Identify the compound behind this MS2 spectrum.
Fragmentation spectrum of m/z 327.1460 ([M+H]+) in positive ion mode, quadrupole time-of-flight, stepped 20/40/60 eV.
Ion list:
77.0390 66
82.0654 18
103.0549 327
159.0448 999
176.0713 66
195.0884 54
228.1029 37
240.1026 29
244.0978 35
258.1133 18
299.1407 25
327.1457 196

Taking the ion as [M+H]+, the neutral mass is 327.1460 - 1.0073 = 326.1387 Da.
There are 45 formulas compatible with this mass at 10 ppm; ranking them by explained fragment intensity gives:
C10H18N10OS +0.5 ppm, 100%
C17H18N4O3 +2.6 ppm, 100%
C12H19ClN8O +5.2 ppm, 100%
C11H19N8O2P +5.7 ppm, 100%
C10H15FN10O2 +7.3 ppm, 100%
Result: C17H18N4O3 (+2.6 ppm, RDBE 11). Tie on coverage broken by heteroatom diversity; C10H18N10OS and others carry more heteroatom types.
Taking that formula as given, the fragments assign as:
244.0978 C14H14NO3+, loss of C3H5N3
228.1029 C14H14NO2+, loss of C3H5N3O
195.0884 C8H11N4O2+, loss of C9H8O
176.0713 C10H10NO2+, loss of C7H9N3O
159.0448 C10H7O2+, loss of C7H12N4O
103.0549 C8H7+, loss of C9H12N4O3
77.0390 C6H5+, loss of C11H14N4O3; phenyl
Structural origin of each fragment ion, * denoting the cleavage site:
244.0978 *C1(O)CCN(C(=O)c2cc3cc(C)ccc3o2)C1
228.1029 *C1(*)CCN(C(=O)c2cc3cc(C)ccc3o2)C1
195.0884 *C(=O)N1CCC(O)(Cn2ccnn2)C1
176.0713 *N(*)C(=O)c1cc2cc(C)ccc2o1
What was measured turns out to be c1cc2oc(C(=O)N3CCC(O)(Cn4ccnn4)C3)cc2cc1C, i.e. C17H18N4O3.
